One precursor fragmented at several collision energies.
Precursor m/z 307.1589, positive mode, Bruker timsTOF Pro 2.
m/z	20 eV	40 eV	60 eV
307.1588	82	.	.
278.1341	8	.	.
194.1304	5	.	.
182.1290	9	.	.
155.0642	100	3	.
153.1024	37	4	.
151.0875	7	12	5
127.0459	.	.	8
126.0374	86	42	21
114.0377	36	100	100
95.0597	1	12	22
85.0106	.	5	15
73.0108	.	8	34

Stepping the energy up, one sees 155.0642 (C7H11N2S+) lose its lead to 114.0377 (C5H8NS+).
Precursor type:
[M+H]+
What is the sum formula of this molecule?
C15H22N4OS
Tentative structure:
c1(C)nc(C)c(CNCC2CCOC2c2cnn(C)c2)s1
Which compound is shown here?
[(2,4-dimethyl-1,3-thiazol-5-yl)methyl]({[2-(1-methyl-1H-pyrazol-4-yl)oxolan-3-yl]methyl})amine
